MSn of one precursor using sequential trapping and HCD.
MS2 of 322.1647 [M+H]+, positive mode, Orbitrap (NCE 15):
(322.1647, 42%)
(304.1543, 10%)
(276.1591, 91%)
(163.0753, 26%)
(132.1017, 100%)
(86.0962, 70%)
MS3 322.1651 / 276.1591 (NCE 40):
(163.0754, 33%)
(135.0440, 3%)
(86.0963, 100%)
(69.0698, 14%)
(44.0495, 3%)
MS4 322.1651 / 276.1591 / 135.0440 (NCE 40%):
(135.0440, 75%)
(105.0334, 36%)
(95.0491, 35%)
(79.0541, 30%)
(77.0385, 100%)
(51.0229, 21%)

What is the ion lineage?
C17H24NO5+, minus CH2O2 gives C16H22NO3+, minus C8H15NO gives C8H7O2+
formula	C17H23NO5
class	Organic acids and derivatives > Carboxylic acids and derivatives
smiles	CCC(C)C(NC(=O)Cc1ccc2c(c1)OCCCO2)C(=O)O
